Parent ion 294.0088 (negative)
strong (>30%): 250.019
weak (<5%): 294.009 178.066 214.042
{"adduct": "[M-H]-", "formula": "C14H11Cl2NO2", "smiles": "O=C(O)Cc1ccccc1Nc1c(Cl)cccc1Cl", "name": "diclofenac", "instrument": "Orbitrap ID-X", "collision_energy": "merged NCE 15/20/60"}
